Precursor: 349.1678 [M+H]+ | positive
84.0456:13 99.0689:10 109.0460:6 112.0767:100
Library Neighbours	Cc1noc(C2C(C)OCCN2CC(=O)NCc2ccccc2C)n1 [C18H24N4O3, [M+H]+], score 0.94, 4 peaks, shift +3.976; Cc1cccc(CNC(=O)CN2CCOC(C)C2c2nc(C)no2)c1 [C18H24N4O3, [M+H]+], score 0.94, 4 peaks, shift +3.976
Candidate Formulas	C17H21FN4O3 (+2.2 ppm), C14H25ClF4N2O (+3.9 ppm), C17H24N4O2S (-4.2 ppm), C10H24N10S2 (-6.2 ppm), C19H24O6 (+9.3 ppm); 59 CHNOPSFCl formulas within 10 ppm
Formula	C17H21FN4O3
Rdbe	9
Smiles	Cc1noc(C2C(C)OCCN2CC(=O)NCc2ccccc2F)n1
Instrument	Bruker timsTOF Pro 2
Collision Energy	60 eV
Ccs	179.9
